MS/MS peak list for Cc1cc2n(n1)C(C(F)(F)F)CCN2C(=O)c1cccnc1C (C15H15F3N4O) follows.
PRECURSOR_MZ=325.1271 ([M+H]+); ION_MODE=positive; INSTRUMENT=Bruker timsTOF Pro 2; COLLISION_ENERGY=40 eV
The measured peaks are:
STRONG [> 30 %]: 92.050 [C6H6N+]	120.045 [C7H6NO+]	206.090 [C8H11F3N3+]
MEDIUM [5–30 %]: 110.072 [C5H8N3+]	325.128 [C15H16F3N4O+]
WEAK [≤ 5 %]: 65.039	122.061 [C7H8NO+]
